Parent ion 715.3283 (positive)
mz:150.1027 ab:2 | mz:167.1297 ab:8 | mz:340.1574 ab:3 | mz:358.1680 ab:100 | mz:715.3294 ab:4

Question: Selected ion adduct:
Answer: [2M+H]+
Question: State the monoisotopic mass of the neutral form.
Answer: 357.1601
Question: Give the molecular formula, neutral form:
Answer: C18H20FN5O2
Question: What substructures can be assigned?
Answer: amide, lactam, benzene ring, aryl fluoride
Question: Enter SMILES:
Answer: C1CCCCn2c1nnc2CNC(=O)C1CC(=O)Nc2cc(F)ccc21
Question: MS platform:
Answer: Bruker timsTOF Pro 2
Question: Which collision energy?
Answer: stepped 20/40/60 eV
Question: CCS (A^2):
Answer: 241.7
